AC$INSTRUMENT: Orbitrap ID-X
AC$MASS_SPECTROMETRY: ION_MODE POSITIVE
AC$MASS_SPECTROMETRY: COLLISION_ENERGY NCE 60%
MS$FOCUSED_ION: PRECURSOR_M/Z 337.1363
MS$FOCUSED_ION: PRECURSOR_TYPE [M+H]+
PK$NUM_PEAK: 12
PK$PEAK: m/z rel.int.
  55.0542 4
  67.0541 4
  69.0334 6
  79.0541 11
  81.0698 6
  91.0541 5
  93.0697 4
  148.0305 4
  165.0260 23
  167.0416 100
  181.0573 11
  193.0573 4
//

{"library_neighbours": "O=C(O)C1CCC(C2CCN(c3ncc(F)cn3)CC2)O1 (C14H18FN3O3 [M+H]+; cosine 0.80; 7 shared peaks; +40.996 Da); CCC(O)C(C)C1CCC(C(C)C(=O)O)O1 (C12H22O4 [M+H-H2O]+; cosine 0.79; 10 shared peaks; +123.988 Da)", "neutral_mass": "336.1285", "candidate_formulas": "C17H18F2N2O3 (+1.4 ppm), C11H24Cl2F2N4O (-1.5 ppm), C9H22F2N4O5S (+3.4 ppm); 30 CHNOPSFCl formulas within 5 ppm", "formula": "C17H18F2N2O3", "smiles": "N#Cc1cc(F)c(N2CCC(C3CCC(C(=O)O)O3)CC2)c(F)c1"}
